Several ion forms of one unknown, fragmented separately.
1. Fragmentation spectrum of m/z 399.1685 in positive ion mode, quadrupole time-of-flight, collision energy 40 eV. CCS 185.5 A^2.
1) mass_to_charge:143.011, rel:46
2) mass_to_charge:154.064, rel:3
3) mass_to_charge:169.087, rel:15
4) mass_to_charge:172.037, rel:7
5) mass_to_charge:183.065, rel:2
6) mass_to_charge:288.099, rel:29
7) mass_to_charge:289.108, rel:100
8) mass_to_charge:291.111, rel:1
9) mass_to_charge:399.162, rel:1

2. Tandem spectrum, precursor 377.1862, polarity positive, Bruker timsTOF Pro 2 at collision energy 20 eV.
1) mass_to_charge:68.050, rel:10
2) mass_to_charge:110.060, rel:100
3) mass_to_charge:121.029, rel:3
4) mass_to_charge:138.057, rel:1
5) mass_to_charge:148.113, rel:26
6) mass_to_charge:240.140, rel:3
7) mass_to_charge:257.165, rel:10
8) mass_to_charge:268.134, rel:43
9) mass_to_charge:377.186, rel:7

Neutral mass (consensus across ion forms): 376.1793 from 399.1685 as [M+Na]+; 376.1789 from 377.1862 as [M+H]+
1. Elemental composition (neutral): C23H24N2O3
2. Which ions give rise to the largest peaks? from the [M+Na]+ precursor, 289.108 C17H16NNaO2+; 288.099 C17H15NNaO2+; 172.037 C8H7NNaO2+; 154.064 C11H8N+; 143.011 C7H4NaO2+
3. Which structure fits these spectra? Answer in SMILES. Cc1noc(C)c1COc1ccccc1C(=O)NCC1(c2ccccc2)CC1
